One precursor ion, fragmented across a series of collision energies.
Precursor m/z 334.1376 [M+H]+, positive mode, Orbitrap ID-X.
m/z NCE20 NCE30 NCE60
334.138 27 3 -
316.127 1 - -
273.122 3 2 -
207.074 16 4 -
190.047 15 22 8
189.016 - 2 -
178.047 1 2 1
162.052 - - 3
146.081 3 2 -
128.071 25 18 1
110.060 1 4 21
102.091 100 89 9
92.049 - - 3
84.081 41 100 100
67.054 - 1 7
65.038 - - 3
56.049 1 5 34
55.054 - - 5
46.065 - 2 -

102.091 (C5H12NO+) is most intense at low collision energy but is overtaken by 84.081 (C5H10N+) at high collision energy.
Question: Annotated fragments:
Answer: 207.074 C8H10F3N2O+; 190.047 C8H7F3NO+; 128.071 C6H10NO2+; 110.060 C6H8NO+; 102.091 C5H12NO+; 84.081 C5H10N+; 56.049 C3H6N+
Question: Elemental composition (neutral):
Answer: C14H18F3N3O3
Question: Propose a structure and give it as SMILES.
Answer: O=C(NCc1cccnc1OCC(F)(F)F)N1CCCC(O)C1
